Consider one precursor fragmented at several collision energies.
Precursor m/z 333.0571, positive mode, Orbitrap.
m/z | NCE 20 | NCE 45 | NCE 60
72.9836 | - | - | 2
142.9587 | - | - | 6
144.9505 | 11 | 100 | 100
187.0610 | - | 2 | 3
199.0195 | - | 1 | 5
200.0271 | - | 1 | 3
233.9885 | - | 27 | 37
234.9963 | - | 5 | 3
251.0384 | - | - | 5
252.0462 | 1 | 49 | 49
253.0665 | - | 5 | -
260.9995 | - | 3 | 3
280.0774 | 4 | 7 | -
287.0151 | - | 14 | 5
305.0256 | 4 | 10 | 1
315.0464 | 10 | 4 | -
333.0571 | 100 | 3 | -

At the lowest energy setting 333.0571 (C15H14ClN4OS+) is the base peak; at the highest, 144.9505 (C5H2ClOS+) is.
{"adduct": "[M+H]+", "fragments": "287.0151 C13H8ClN4S+, 144.9505 C5H2ClOS+", "formula": "C15H13ClN4OS", "smiles": "O=C(Nc1cccn2c(C3CCC3)nnc12)c1ccc(Cl)s1", "name": "5-CHLORO-N-{3-CYCLOBUTYL-[1,2,4]TRIAZOLO[4,3-A]PYRIDIN-8-YL}THIOPHENE-2-CARBOXAMIDE"}
